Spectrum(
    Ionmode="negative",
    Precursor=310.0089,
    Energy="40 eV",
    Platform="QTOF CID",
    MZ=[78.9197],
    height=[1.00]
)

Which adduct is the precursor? [M-H]-. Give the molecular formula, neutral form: C13H14BrNO3. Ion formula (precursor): C13H13BrNO3-. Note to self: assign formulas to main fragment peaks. 78.9197 Br-. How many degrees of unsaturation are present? 7. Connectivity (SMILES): CC(NC(=O)C1CC1C(=O)O)c1cccc(Br)c1.
